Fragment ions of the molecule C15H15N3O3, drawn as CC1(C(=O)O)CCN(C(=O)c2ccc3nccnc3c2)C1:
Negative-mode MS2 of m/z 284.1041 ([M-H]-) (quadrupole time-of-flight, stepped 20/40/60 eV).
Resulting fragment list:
peak	M/Z	relative abundance	ion
1	129.0462	61	C8H5N2-
2	172.0521	5	C9H6N3O-
3	185.0592	14
4	240.1143	100	C14H14N3O-
5	284.1050	55	C15H14N3O3-
CCS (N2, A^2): 171.6
